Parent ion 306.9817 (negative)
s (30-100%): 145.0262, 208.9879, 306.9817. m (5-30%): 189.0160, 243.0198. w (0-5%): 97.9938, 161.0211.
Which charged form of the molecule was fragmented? [M-H]-
MolecularFormula: C10H7F3N2O2S2
Which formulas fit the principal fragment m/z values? 145.0262 C7H4F3-
Proposed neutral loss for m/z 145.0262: C3H2N2O2S2
Structure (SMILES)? c1(NS(=O)(=O)c2cccc(C(F)(F)F)c2)nccs1
Instrument: Orbitrap ID-X
Energy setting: NCE 20/45/60 merged
